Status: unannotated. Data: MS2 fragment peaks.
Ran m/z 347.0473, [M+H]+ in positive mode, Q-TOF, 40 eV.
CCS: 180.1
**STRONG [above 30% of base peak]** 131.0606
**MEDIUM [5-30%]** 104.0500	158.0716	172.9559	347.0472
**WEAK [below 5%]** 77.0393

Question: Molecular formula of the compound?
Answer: C16H12Cl2N4O
Question: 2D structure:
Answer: O=C(NCc1cccc(-n2cncn2)c1)c1c(Cl)cccc1Cl
Question: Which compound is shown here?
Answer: 2,6-dichloro-N-{[3-(1H-1,2,4-triazol-1-yl)phenyl]methyl}benzamide
